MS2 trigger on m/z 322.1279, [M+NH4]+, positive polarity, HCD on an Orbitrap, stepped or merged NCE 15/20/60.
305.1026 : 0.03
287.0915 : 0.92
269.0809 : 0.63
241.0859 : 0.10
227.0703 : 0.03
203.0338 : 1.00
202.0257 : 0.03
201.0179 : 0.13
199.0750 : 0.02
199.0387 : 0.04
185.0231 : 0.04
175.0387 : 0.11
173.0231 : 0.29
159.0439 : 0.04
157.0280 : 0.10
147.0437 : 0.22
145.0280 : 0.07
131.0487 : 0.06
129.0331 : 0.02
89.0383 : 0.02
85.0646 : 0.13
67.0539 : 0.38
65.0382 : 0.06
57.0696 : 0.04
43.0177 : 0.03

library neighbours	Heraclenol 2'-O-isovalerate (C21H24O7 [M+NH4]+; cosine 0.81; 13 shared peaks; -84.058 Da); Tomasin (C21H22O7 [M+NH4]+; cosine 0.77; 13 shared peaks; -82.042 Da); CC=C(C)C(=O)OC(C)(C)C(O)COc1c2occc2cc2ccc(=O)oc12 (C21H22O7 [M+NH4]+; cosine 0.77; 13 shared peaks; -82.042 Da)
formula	C16H16O6
precursor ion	C16H20NO6+
np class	Shikimates and Phenylpropanoids > Coumarins > Furocoumarins
smiles	CC(C)(O)C(O)COc1c2occc2cc2ccc(=O)oc12
name	Heraclenol
main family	Rutaceae
